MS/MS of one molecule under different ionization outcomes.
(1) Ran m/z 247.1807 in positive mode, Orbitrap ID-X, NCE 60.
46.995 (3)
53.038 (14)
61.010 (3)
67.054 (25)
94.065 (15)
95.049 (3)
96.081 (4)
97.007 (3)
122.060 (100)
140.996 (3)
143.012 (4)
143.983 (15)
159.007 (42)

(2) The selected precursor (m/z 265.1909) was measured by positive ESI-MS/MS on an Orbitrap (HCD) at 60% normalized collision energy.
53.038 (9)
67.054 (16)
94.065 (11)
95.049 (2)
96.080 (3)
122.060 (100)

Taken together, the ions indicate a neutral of 264.1840 from 247.1807 as [M+H-H2O]+; 264.1836 from 265.1909 as [M+H]+.
1. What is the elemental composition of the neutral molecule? C15H24N2O2
2. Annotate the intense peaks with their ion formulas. from the [M+H]+ precursor, 122.060 C7H8NO+, 94.065 C6H8N+, 67.054 C5H7+, 53.038 C4H5+
3. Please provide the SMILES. Cc1ccc(C(=O)NCC2(O)CCCCCC2)n1C
